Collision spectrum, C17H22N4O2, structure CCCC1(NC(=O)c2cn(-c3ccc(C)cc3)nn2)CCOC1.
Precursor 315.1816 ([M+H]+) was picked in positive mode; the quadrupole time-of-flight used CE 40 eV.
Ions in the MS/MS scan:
M/Z: 158.061 132.081 117.058 130.066 157.077 91.055 83.086 95.086 105.070 113.097 103.055 120.081 175.088 142.053 77.040 147.092
int: 100 66 49 43 15 10 7 7 7 6 6 4 3 3 2 2
assignment: - - - - - [C7H7+] [C6H11+] [C7H11+] - [C7H13O+] - [C8H10N+] - [C9H6N2+] [C6H5+] -
CCS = 179.8
